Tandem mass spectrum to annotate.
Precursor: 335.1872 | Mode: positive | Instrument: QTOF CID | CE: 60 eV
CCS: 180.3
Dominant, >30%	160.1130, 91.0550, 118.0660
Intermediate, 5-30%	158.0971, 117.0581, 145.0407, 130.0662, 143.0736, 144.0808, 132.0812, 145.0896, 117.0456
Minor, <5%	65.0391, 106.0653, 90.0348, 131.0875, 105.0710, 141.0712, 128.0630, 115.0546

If [M+H]+ is correct, the neutral compound is 335.1872 - 1.0073 = 334.1799 Da.
formula_candidates=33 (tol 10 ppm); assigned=C20H22N4O; error=+1.7 ppm; rdbe=12
Top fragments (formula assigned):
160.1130 C11H14N+, loss of C9H9N3O
158.0971 C11H12N+, loss of C9H11N3O
145.0407 C8H5N2O+, loss of C12H18N2
130.0662 C9H8N+, loss of C11H15N3O
118.0660 C8H8N+, loss of C12H15N3O
117.0581 C8H7N+, loss of C12H16N3O
91.0550 C7H7+, loss of C13H16N4O; benzyl/tropylium
Observed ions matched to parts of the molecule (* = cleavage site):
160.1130 *Cc1ccccc1N1CCCC1
158.0971 *Cc1ccccc1N1CCCC1
145.0407 *C(=O)c1cn2ccccc2n1
118.0660 *c1ccccc1CN(*)C
Compound: N-methyl-N-{[2-(pyrrolidin-1-yl)phenyl]methyl}imidazo[1,2-a]pyridine-2-carboxamide. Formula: C20H22N4O. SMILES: CN(Cc1ccccc1N1CCCC1)C(=O)c1cn2ccccc2n1.
